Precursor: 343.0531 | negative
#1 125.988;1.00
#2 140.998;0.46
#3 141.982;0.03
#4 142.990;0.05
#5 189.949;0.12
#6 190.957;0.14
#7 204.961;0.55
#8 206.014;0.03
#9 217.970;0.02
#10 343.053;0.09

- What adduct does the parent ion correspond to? [M-H]-
- Formula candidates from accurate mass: C14H17ClN2O4S (+1.8 ppm), C11H19F2N2O2PS2 (+2.9 ppm), C11H15ClF2N2O6 (+5.0 ppm), C18H9ClN6 (+7.7 ppm), C16H5FN8O (+9.7 ppm); 123 CHNOPSFCl formulas within 10 ppm
- What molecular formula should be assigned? C14H17ClN2O4S
- Give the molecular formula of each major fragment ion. 190.957 C6H4ClO3S-, 189.949 C6H3ClO3S-
- Which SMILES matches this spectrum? CN(C)C(CNS(=O)(=O)c1ccc(Cl)c(O)c1)c1ccco1
- Identify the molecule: 4-chloro-N-[2-(dimethylamino)-2-(furan-2-yl)ethyl]-3-hydroxybenzene-1-sulfonamide
- Which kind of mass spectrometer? Bruker timsTOF Pro 2
- Which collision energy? 40 eV
- CCS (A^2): 172.3
